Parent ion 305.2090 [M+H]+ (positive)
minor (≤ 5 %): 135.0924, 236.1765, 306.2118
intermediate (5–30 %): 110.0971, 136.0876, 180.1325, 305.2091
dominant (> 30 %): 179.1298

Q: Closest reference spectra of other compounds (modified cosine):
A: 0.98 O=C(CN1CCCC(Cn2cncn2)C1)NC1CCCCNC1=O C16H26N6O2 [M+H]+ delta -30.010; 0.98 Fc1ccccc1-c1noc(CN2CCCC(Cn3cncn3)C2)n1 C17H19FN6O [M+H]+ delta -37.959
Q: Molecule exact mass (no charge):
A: 304.2012
Q: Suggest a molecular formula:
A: C15H24N6O
Q: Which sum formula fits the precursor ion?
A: C15H25N6O+
Q: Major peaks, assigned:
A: 179.1298 C9H15N4+; 136.0876 C7H10N3+; 110.0971 C7H12N+
Q: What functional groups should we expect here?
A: tertiary amine, piperidine
Q: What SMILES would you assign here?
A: CC(C)(C)c1nc(CN2CCCC(Cn3cncn3)C2)no1
Q: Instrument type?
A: Bruker timsTOF Pro 2
Q: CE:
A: 20/40/60 eV combined
Q: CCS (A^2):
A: 175.5
